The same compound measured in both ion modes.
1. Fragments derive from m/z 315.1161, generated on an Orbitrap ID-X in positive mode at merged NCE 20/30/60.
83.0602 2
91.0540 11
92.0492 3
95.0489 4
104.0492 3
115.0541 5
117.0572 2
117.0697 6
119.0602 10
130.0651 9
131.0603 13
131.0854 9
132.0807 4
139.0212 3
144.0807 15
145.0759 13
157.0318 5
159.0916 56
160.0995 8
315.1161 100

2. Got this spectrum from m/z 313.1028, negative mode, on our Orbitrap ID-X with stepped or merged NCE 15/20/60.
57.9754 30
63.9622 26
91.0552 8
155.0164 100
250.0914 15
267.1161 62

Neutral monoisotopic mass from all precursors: 314.1088 from 315.1161 as [M+H]+, 314.1101 from 313.1028 as [M-H]-.
- Identify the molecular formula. C17H18N2O2S
- For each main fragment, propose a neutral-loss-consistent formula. from the [M-H]- precursor, 91.0552 C7H7-, 63.9622 O2S-
- Connectivity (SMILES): c1cc(C)ccc1S(=O)(=O)NN=C(c1ccccc1)C1CC1
